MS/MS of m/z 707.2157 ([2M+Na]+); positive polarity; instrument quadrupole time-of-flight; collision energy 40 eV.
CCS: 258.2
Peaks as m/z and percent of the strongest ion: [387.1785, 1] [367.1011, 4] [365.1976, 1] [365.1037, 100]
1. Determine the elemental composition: C19H19ClN2O2
